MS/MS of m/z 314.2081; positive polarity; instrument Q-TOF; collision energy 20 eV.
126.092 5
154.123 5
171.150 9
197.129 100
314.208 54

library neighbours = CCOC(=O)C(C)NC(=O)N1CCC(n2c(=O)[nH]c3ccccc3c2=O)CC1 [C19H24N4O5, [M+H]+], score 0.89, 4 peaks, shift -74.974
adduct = [M+H]+
formula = C15H27N3O4
groups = amide; urea; piperidine
smiles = CN(C)C(=O)CC1CCN(C(=O)NCC2COCCO2)CC1
